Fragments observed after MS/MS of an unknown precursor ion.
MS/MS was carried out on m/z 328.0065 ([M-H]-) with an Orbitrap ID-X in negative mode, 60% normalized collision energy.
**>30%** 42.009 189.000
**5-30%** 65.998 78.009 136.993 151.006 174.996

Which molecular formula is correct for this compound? C14H8ClN5OS. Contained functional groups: benzene ring; thiophene; aryl chloride. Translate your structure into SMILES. Clc1ccc(-n2nnnc2-c2cnoc2-c2cccs2)cc1.
